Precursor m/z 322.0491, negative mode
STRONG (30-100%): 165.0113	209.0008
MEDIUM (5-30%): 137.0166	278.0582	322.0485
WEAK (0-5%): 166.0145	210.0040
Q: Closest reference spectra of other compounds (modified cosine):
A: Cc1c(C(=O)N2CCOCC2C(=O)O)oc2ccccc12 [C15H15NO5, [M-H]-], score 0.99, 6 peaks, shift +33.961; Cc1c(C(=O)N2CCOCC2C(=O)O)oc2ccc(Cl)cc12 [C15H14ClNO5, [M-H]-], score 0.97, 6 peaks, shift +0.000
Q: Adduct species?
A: [M-H]-
Q: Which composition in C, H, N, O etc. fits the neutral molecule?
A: C15H14ClNO5
Q: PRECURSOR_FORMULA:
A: C15H13ClNO5-
Q: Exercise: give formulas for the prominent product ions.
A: 278.0582 C14H13ClNO3-, 165.0113 C9H6ClO-, 137.0166 C8H6Cl-
Q: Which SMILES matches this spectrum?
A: Clc1cccc2c(C)c(C(=O)N3CCOCC3C(=O)O)oc12
Q: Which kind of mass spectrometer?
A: Bruker timsTOF Pro 2
Q: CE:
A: 20/40/60 eV combined
Q: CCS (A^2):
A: 174.8
